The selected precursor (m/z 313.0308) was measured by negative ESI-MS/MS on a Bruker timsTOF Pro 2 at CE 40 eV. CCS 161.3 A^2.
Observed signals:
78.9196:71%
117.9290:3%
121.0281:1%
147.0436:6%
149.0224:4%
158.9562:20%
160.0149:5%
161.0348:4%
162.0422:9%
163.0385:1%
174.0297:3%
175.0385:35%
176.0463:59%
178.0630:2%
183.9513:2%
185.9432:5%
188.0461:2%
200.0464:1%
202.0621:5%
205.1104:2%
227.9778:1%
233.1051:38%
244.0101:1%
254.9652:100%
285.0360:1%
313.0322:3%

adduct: [M-H]-
formula: C11H15BrN4O2
smiles: Cc1n[nH]c(C(=O)N2CCCNC(=O)C2C)c1Br
name: (3S)-4-(4-bromo-3-methyl-1H-pyrazole-5-carbonyl)-3-methyl-1,4-diazepan-2-one
